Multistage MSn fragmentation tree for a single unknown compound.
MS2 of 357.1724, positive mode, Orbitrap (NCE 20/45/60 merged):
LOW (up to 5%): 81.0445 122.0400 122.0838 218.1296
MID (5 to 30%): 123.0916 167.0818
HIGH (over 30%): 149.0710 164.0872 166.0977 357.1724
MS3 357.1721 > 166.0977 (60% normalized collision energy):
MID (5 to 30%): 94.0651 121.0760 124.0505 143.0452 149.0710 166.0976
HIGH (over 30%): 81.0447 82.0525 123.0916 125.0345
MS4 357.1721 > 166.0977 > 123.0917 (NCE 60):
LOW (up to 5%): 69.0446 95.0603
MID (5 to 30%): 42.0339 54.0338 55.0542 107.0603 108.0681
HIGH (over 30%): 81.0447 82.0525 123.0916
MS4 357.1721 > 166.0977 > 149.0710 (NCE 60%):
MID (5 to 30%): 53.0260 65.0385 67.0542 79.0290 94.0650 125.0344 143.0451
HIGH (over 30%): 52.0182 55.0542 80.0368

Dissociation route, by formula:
C19H22FN4O2+ -(C11H10FNO)-> C8H12N3O+ -(CHNO)-> C7H11N2+
C19H22FN4O2+ -(C11H10FNO)-> C8H12N3O+ -(H3N)-> C8H9N2O+
1. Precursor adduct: [M+H]+
2. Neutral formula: C19H21FN4O2
3. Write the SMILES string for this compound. O=C(NC1CCCN(c2ccccc2F)C1=O)c1cnc2n1CCCC2
